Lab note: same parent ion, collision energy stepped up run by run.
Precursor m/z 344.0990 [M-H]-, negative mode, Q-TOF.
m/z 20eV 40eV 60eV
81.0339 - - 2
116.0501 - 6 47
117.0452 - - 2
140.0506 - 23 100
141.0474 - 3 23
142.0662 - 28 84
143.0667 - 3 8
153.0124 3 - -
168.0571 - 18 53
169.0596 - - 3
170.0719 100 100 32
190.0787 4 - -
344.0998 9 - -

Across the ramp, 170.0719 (C10H8N3-) is the base peak at the low end and 140.0506 (C10H6N-) at the high end.
1. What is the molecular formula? C16H16FN5OS
2. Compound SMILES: CC(NC(=O)Nc1ccnn1Cc1ccccc1F)c1nccs1
3. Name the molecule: 3-{1-[(2-fluorophenyl)methyl]-1H-pyrazol-5-yl}-1-[1-(1,3-thiazol-2-yl)ethyl]urea
